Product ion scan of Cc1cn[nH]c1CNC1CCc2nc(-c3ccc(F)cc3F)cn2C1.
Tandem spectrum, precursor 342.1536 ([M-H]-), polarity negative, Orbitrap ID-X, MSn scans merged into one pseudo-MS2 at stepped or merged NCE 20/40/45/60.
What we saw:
54.0347|4 [C3H4N-]  81.0457|17 [C4H5N2-]  110.0724|14 [C5H8N3-]  192.0505|25 [C10H6F2N2-]  193.0584|8 [C10H7F2N2-]  207.0740|18 [C11H9F2N2-]  248.1006|100 [C13H12F2N3-]  342.1542|54 [C18H18F2N5-]
